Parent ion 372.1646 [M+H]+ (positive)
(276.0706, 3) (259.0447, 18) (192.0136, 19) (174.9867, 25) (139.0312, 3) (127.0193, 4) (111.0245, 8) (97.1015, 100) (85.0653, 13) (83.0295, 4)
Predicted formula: C18H26FNO4S
Peak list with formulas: 192.0136 C6H7FNO3S+, 174.9867 C6H4FO3S+, 97.1015 C7H13+
Q: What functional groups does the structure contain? sulfonamide, benzene ring, aryl fluoride
Structural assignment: O=S(=O)(NC1CCCC1(C)C)c1ccc(OC2CCOCC2)c(F)c1
Which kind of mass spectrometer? Bruker timsTOF Pro 2
CE: stepped 20/40/60 eV
Collision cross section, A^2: 193.2
